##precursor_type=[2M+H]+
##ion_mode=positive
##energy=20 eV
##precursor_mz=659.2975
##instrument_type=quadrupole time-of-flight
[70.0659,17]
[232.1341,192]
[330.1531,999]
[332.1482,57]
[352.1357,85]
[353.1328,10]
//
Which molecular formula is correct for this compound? C19H23NO2S
Structure, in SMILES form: Cc1ccc(C2CCCN2C(=O)CCCc2ccc(O)cc2)s1
